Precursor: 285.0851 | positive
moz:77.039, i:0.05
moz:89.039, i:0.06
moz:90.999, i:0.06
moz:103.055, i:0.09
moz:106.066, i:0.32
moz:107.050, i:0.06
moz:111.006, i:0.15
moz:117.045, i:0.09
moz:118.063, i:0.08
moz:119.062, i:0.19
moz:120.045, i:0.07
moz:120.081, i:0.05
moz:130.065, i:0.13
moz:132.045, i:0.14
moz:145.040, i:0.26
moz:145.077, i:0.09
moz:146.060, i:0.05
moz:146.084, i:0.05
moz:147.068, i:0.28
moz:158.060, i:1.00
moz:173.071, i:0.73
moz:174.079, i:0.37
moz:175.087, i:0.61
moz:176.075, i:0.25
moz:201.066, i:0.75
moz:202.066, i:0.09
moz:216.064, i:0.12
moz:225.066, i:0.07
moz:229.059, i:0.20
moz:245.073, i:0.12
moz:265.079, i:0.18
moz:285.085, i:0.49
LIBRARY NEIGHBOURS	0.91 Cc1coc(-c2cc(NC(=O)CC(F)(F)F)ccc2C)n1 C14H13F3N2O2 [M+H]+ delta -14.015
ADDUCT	[M+H]+
FORMULA	C13H11F3N2O2
FRAGMENTS	265.079 C13H11F2N2O2+, 201.066 C11H9N2O2+, 175.087 C10H11N2O+, 174.079 C10H10N2O+, 173.071 C10H9N2O+, 158.060 C10H8NO+, 111.006 C3H2F3O+, 106.066 C7H8N+
SMILES	Cc1coc(-c2cccc(NC(=O)CC(F)(F)F)c2)n1
INSTRUMENT	Bruker timsTOF Pro 2
COLLISION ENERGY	40 eV
CCS	162.9
